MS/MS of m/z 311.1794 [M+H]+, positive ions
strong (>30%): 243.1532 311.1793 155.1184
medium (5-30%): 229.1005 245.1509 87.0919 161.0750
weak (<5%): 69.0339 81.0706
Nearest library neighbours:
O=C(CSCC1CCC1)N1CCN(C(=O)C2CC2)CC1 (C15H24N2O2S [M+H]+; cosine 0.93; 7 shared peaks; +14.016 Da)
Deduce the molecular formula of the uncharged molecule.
C16H26N2O2S
Which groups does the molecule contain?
amide, thioether, piperazine
SMILES:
C(=O)(CSCC1CCCC1)N1CCN(C(=O)C2CC2)CC1
Instrument:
Bruker timsTOF Pro 2
Which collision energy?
20 eV
CCS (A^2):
180.7
